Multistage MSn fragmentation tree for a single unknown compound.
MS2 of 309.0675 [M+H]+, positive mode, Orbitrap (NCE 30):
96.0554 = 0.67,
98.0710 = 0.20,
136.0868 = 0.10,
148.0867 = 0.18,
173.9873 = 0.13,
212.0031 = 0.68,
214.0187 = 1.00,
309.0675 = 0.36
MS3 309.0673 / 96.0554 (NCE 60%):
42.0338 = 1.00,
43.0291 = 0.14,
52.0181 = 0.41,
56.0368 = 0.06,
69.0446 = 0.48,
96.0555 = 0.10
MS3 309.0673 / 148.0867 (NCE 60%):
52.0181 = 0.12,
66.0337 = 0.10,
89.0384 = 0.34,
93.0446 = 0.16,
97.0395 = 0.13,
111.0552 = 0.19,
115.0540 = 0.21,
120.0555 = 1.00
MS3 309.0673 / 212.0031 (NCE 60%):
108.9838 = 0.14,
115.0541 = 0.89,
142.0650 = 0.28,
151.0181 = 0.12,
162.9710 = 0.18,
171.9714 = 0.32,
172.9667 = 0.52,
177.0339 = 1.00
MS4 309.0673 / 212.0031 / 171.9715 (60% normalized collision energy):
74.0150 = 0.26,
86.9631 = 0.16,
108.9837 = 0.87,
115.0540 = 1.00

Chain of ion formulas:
C14H15Cl2N4+, minus C10H9Cl2N gives C4H6N3+
C14H15Cl2N4+, minus C6H5Cl2N gives C8H10N3+
C14H15Cl2N4+, minus C4H7N3 gives C10H8Cl2N+, minus C3H4 gives C7H4Cl2N+
{"formula": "C14H14Cl2N4", "smiles": "Clc1ccc(N2CCC(Nc3cnccn3)C2)cc1Cl"}
